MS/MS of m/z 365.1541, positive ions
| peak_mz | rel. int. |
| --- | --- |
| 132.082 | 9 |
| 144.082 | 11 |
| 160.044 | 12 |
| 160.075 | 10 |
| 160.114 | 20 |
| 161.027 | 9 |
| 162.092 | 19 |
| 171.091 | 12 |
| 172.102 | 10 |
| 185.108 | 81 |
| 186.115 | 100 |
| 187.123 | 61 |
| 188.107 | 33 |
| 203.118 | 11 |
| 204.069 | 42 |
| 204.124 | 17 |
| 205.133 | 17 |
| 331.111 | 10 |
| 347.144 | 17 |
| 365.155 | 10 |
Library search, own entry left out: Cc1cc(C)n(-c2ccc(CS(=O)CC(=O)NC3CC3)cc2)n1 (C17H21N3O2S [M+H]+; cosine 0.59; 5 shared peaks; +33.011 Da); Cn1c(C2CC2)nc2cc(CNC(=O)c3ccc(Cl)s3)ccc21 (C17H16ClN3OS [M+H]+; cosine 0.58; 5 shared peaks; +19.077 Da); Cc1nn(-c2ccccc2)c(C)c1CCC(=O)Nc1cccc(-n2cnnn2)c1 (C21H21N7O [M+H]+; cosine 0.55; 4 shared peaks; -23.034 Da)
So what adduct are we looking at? [M+H]+
Neutral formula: C18H24N2O4S
Candidate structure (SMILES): CC(=O)N1CCc2cc(C(=O)N3CCC(C)(C)S(=O)(=O)CC3)ccc21
MS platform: Bruker timsTOF Pro 2
CE: 40 eV
Collision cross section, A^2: 177.6
